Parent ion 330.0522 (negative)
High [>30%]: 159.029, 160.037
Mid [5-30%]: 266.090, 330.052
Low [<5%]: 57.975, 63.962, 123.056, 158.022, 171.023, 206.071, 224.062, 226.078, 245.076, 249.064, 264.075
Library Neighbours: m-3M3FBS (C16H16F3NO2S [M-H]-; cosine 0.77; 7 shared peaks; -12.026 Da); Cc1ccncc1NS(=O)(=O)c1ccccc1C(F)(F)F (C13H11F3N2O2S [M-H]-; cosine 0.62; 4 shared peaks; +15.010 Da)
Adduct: [M-H]-
Neutral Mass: 331.0602
Formula: C13H12F3N3O2S
Fragments: 158.022 C7H3F3N-
Groups: aniline nitrogen, sulfonamide, benzene ring, trifluoromethyl
Smiles: Nc1ccc(S(=O)(=O)Nc2cccc(C(F)(F)F)c2)cc1N
Instrument: Orbitrap ID-X
Collision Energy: NCE 60
